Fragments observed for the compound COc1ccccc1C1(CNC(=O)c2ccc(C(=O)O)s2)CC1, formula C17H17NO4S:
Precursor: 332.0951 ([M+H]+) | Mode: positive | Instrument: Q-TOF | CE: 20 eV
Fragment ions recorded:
110.9900,55  119.0496,29  121.0648,28  154.9801,359  156.9758,23  161.0965,1000  172.0064,72  178.1231,62  332.0956,188
